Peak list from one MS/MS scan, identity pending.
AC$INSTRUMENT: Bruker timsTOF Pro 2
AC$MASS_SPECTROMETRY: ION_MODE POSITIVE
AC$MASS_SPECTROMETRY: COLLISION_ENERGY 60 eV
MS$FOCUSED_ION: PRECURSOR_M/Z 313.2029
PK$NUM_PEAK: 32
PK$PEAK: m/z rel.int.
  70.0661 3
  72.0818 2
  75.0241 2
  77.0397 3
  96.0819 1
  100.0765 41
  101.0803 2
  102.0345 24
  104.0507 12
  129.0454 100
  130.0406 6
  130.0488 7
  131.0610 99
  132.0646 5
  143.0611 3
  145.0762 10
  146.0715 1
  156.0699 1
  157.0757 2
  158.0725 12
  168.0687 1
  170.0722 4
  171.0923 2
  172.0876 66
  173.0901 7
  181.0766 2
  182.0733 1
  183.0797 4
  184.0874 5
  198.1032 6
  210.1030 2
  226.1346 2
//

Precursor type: [M+H]+
So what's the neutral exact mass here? 312.1950
Give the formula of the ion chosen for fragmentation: C18H25N4O+
Which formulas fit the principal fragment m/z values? 172.0876 C10H10N3+; 158.0725 C9H8N3+; 131.0610 C8H7N2+; 129.0454 C8H5N2+; 100.0765 C5H10NO+
m/z 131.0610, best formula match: C8H7N2+
Which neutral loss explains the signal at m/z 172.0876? C8H15NO
Substructure-indicative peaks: 100.0765 = methylene-morpholinium; 77.0397 = phenyl
Q: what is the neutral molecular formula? C18H24N4O
Count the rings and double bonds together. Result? 9
Functional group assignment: tertiary amine, aniline nitrogen, benzene ring, piperidine, morpholine
Structure, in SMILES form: C1CC(CN2CCOCC2)CN(c2cnc3ccccc3n2)C1
